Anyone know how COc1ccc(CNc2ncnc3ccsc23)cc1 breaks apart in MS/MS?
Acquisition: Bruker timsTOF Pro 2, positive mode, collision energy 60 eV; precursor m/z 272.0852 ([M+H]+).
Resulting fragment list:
65.0387,31 <C5H5+> | 77.0387,596 <C6H5+> | 78.0464,627 <C6H6+> | 91.0545,425 <C7H7+> | 93.0699,22 <C7H9+> | 106.0416,109 | 121.0653,1000 <C8H9O+>
CCS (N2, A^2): 163.6
